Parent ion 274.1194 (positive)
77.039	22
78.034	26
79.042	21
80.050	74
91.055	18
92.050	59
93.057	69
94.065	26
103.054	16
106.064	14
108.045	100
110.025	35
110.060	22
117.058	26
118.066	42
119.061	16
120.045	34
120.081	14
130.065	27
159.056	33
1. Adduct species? [M+H]+
2. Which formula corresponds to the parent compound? C14H15N3O3
3. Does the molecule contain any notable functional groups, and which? amide; pyridine
4. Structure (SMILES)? Cc1cc(C(=O)NC2CCOC2c2cccnc2)no1
5. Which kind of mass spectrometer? Bruker timsTOF Pro 2
6. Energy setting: 60 eV
7. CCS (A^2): 165.5
